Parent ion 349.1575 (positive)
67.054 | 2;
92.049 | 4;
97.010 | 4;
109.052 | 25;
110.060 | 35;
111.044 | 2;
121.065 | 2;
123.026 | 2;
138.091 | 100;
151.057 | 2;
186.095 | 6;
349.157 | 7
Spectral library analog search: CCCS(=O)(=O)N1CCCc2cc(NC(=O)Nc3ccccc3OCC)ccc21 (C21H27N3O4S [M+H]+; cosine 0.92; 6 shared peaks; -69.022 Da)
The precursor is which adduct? [M+H]+
Composition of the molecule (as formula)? C18H24N2O3S
The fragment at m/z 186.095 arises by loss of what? C9H9NO2
Predicted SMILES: CCOc1ccccc1NC(=O)NCCC(CCO)c1cccs1
Instrument: Orbitrap ID-X
CE: merged NCE 15/20/60
